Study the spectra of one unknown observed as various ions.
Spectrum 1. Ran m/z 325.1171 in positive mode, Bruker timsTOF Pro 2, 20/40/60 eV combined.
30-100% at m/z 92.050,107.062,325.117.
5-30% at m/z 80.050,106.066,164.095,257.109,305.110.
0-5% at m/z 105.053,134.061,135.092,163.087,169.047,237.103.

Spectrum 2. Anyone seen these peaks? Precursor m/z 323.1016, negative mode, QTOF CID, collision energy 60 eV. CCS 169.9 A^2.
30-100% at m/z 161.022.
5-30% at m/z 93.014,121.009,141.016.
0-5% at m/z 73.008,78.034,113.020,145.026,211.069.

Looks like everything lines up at 324.1098 from 325.1171 as [M+H]+; 324.1089 from 323.1016 as [M-H]- neutral.
- Formula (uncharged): C16H15F3N2O2
- Formula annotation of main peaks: from the [M-H]- precursor, 161.022 C7H4F3O-; 141.016 C7H3F2O-; 121.009 C7H2FO-; 73.008 C6H-
- What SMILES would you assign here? O=C(NCc1cccnc1)C(C)Oc1ccccc1C(F)(F)F
- What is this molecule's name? N-[(pyridin-3-yl)methyl]-2-[2-(trifluoromethyl)phenoxy]propanamide
